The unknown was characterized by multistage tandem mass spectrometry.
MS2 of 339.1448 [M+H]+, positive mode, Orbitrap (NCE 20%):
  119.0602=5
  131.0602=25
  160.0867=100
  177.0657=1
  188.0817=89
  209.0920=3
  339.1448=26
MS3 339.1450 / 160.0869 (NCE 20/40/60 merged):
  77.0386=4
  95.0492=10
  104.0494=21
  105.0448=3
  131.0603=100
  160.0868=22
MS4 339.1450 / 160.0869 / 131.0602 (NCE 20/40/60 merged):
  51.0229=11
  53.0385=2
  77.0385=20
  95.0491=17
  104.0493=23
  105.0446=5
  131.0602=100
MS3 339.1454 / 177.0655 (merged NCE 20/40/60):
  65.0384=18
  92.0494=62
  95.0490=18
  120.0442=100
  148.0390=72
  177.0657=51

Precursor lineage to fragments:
C18H19N4O3+, minus C9H9NO3 gives C9H10N3+, minus CH3N gives C8H7N2+
C18H19N4O3+, minus C9H10N2O gives C9H9N2O2+
Molecular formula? C18H18N4O3
Which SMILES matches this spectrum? COC(=O)c1ccccc1NC(=O)CNCn1cnc2ccccc21
